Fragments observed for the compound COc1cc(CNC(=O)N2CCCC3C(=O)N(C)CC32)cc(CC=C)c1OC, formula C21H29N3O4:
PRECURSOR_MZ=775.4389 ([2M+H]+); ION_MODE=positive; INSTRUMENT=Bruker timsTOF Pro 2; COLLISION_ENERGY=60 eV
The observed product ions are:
Dominant [over 30%]: 191.107
Intermediate [5 to 30%]: 181.098,153.104,126.093
Minor [up to 5%]: 155.120
